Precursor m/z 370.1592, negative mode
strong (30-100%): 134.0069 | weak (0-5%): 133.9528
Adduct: [M-H]-
Formula: C20H25N3O2S
Precursor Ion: C20H24N3O2S-
Fragments: 134.0069 C7H4NS-
Name: N-[(1,3-benzothiazol-2-yl)methyl]-1-cyclohexanecarbonylpyrrolidine-2-carboxamide
Smiles: O=C(NCc1nc2ccccc2s1)C1CCCN1C(=O)C1CCCCC1
Instrument: Bruker timsTOF Pro 2
Collision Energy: 60 eV
Ccs: 202.4
